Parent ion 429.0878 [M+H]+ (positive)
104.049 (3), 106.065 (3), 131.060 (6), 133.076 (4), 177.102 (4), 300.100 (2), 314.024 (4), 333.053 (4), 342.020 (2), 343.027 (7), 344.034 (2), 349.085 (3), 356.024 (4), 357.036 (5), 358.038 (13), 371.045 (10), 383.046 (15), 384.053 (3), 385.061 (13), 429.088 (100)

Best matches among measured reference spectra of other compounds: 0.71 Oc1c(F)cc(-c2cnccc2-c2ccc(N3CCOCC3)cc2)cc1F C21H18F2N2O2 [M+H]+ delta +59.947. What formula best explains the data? C21H18Cl2N4O2. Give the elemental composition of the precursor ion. C21H19Cl2N4O2+. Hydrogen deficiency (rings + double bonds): 14. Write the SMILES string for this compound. Cn1c(=O)c(-c2nc3ccc(N4CCOCC4)cc3[nH]2)c(Cl)c2cc(Cl)ccc21. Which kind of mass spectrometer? Orbitrap ID-X. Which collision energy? stepped or merged NCE 20/60.
